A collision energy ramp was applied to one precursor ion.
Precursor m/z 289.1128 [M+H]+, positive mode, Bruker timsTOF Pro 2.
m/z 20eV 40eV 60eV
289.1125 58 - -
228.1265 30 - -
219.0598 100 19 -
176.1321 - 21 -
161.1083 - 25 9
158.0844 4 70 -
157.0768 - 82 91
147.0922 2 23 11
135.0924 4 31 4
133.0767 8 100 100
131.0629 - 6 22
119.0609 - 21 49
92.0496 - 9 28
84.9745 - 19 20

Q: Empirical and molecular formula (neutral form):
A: C14H16N4OS
Q: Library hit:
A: 2,5-dimethyl-1-(1,2,3-thiadiazole-4-carbonyl)-2,3,4,5-tetrahydro-1H-1,5-benzodiazepine
Q: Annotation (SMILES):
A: CC1CCN(C)c2ccccc2N1C(=O)c1csnn1
